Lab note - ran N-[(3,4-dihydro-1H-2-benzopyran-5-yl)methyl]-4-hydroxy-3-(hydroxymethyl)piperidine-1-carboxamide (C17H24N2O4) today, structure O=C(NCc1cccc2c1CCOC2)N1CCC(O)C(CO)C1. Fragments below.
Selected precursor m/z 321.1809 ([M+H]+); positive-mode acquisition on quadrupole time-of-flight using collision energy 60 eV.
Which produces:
> 30 %: 91.055 96.081 115.055 117.071
5–30 %: 77.040 80.050 81.058 84.081
CCS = 171.8
